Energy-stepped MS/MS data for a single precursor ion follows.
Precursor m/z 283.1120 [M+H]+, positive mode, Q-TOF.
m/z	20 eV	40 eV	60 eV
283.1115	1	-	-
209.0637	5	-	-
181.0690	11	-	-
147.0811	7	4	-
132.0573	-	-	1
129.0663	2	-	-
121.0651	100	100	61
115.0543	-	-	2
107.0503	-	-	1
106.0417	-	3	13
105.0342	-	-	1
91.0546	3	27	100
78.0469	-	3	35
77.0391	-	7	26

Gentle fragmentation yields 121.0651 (C8H9O+) as the main ion, while stronger fragmentation makes 91.0546 (C7H7+) the main ion.
{"fragments": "181.0690 C10H13OS+, 121.0651 C8H9O+, 106.0417 C7H6O+, 91.0546 C7H7+, 78.0469 C6H6+, 77.0391 C6H5+", "formula": "C13H18N2O3S", "smiles": "CNC(=O)NC(=O)C(C)SCc1cccc(OC)c1", "name": "1-(2-{[(3-methoxyphenyl)methyl]sulfanyl}propanoyl)-3-methylurea"}
